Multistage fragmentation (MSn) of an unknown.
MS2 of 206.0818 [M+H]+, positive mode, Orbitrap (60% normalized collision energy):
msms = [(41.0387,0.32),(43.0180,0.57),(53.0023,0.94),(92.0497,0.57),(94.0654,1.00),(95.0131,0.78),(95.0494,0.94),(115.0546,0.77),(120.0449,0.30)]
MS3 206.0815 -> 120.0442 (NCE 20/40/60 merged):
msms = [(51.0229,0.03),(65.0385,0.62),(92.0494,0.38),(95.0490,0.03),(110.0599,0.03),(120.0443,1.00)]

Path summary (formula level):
C11H12NO3+ -(C4H6O2)-> C7H6NO+
{"formula": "C11H11NO3", "smiles": "c1cccc(NC(=O)C2(C(=O)O)CC2)c1"}
